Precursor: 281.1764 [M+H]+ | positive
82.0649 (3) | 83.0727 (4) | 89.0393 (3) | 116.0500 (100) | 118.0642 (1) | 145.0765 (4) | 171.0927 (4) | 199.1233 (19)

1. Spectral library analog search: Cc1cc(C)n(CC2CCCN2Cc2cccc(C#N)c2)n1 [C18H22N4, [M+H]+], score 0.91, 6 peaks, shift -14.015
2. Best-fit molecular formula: C17H20N4
3. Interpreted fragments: 199.1233 C13H15N2+, 171.0927 C11H11N2+, 145.0765 C9H9N2+, 116.0500 C8H6N+, 89.0393 C7H5+, 83.0727 C5H9N+, 82.0649 C5H8N+
4. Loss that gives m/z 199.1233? C4H6N2
5. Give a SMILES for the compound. Cc1cnn(CC2CCCN2Cc2ccccc2C#N)c1
6. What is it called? 2-({2-[(4-methyl-1H-pyrazol-1-yl)methyl]pyrrolidin-1-yl}methyl)benzonitrile
7. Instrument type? Bruker timsTOF Pro 2
8. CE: 40 eV
9. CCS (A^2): 163.7
